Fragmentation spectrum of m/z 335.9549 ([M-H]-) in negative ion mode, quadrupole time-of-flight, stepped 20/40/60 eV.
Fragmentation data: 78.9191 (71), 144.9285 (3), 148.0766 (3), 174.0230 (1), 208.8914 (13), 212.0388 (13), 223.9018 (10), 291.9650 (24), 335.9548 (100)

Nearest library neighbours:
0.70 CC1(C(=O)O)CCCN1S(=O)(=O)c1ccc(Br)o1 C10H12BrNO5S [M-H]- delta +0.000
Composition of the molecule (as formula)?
C10H12BrNO5S
Product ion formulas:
291.9650 C9H11BrNO3S-; 223.9018 C4H3BrNO3S-; 212.0388 C9H10NO3S-; 208.8914 C4H2BrO3S-; 144.9285 C4H2BrO-; 78.9191 Br-
What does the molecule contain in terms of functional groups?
carboxylic acid; sulfonamide; piperidine; furan; aryl bromide
2D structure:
O=C(O)C1CCN(S(=O)(=O)c2ccc(Br)o2)CC1
Identify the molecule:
1-[(5-bromofuran-2-yl)sulfonyl]piperidine-4-carboxylic acid
